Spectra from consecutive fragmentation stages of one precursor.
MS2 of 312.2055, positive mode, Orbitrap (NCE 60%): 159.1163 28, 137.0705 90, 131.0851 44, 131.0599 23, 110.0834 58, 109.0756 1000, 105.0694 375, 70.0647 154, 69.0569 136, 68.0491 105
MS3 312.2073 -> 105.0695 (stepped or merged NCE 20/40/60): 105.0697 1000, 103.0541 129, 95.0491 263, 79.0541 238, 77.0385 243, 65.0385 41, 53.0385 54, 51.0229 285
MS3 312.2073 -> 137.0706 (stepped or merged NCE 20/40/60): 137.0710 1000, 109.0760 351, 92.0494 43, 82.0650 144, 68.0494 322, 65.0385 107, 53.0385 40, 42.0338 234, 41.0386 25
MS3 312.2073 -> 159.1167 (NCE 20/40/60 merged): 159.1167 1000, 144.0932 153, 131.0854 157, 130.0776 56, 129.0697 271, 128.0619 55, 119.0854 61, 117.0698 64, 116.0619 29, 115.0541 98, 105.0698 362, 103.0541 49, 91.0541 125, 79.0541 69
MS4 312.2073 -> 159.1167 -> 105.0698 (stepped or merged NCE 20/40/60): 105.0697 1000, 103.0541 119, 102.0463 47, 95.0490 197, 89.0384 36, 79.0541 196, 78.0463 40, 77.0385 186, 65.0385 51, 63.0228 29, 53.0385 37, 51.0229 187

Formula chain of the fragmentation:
C19H26N3O+ -(C11H17N3O)-> C8H9+
C19H26N3O+ -(C12H17N)-> C7H9N2O+
C19H26N3O+ -(C7H11N3O)-> C12H15+ -(C4H6)-> C8H9+
1. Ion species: [M+H]+
2. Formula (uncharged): C19H25N3O
3. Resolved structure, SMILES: Cc1ccccc1CC1CCCN1C(=O)Cc1c(C)n[nH]c1C
